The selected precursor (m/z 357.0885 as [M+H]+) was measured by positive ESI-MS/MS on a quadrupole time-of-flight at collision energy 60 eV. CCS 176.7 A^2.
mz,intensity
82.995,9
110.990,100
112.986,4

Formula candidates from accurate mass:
C16H15F3N2O2S (+1.7 ppm), C8H20ClF3N6S2 (-5.4 ppm), C15H23ClF2OS2 (-9.7 ppm); 136 CHNOPSFCl formulas within 10 ppm
MolecularFormula:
C16H15F3N2O2S
Inferred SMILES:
c1(C(=O)Nc2cc(C(F)(F)F)ccc2N2CCOCC2)cccs1
